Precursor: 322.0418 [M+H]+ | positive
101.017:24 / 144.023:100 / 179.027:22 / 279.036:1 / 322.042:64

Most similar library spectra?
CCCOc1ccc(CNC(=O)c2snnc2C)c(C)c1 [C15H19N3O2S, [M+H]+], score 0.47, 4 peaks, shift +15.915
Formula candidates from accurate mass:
C9H15ClF2NO5P (+0.2 ppm), C9H15ClF3N3S2 (-0.9 ppm), C14H12ClN3O2S (+2.0 ppm), C9H12ClF4N3OS (+6.1 ppm); 82 CHNOPSFCl formulas within 10 ppm
Formula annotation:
C14H12ClN3O2S
Annotate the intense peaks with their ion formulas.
144.023 C4H6N3OS+; 101.017 C3H5N2S+
State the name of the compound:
N-[1-(5-chloro-1-benzofuran-2-yl)ethyl]-4-methyl-1,2,3-thiadiazole-5-carboxamide
SMILES:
Cc1nnsc1C(=O)NC(C)c1cc2cc(Cl)ccc2o1
Instrument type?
Bruker timsTOF Pro 2
Which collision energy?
20 eV
CCS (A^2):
180.9
